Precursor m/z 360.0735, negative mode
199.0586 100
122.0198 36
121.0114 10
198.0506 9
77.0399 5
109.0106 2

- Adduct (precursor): [M-H]-
- Neutral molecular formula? C18H19NO3S2
- What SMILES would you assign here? O=C(NC1CCS(=O)(=O)C1)C(Sc1ccccc1)c1ccccc1
- Instrument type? Bruker timsTOF Pro 2
- Energy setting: 40 eV
- CCS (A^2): 186.6
